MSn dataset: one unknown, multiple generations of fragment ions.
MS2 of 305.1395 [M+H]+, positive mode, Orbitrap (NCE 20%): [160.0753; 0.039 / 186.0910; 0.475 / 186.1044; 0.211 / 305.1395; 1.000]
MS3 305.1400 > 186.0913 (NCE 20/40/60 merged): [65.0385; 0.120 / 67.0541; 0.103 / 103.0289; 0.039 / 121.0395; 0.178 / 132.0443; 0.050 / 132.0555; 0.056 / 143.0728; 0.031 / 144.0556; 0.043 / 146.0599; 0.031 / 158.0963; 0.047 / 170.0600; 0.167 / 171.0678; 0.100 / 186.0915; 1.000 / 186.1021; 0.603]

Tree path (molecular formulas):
C18H17N4O+ -(C6H5N3)-> C12H12NO+
Which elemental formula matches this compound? C18H16N4O
Assigned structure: N#Cc1ccc(N2CCCC(c3nc4ccccc4o3)C2)nc1
Compound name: 6-[3-(1,3-Benzoxazol-2-yl)piperidin-1-yl]pyridine-3-carbonitrile
